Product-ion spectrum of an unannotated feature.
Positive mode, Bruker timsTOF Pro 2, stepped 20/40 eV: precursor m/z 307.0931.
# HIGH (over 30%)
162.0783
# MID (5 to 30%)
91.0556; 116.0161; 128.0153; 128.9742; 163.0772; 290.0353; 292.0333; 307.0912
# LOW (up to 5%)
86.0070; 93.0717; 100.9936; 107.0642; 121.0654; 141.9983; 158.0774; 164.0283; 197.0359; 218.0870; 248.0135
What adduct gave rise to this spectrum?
[M+H]+
Neutral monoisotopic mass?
306.0850
Looking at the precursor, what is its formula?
C12H17F2N2O3S+
Assigned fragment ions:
158.0774 C8H10F2N+; 116.0161 C4H6NOS+
Give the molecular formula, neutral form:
C12H16F2N2O3S
RDB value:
5
Structural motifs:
amide, alcohol, methoxy
Molecular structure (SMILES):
COc1cc(C(=O)NCC2(O)CCC(F)(F)CC2)sn1
